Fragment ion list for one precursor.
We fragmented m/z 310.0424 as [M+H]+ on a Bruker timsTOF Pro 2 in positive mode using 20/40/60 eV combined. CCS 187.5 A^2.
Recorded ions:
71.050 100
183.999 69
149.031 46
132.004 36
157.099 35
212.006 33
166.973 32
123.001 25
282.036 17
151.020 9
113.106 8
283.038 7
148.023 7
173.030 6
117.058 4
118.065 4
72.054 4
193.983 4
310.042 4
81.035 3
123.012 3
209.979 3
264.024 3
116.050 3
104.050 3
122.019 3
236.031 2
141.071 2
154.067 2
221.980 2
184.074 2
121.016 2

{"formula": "C13H12ClN3O2S", "smiles": "O=C(Nc1cccc(-c2nnsc2Cl)c1)C1CCCO1", "name": "N-[3-(5-chloro-1,2,3-thiadiazol-4-yl)phenyl]oxolane-2-carboxamide"}
